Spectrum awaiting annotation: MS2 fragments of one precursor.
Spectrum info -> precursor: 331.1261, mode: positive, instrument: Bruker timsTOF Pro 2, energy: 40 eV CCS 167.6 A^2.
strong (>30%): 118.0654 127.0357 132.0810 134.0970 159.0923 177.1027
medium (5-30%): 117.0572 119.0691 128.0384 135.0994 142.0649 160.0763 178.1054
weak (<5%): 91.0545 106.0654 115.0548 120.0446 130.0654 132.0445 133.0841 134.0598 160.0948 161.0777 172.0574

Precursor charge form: [M+H]+. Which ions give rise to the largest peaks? 177.1027 C10H13N2O+; 127.0357 C7H5F2+; 118.0654 C8H8N+. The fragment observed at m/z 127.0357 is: C7H5F2+. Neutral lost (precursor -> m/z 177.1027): C8H4F2O. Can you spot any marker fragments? 91.0545 = benzyl/tropylium. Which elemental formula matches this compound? C18H16F2N2O2. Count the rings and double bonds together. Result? 11. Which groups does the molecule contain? amide; lactam; benzene ring; aryl fluoride. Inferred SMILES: CC1CN(C(=O)Cc2c(F)cccc2F)c2ccccc2C(=O)N1.
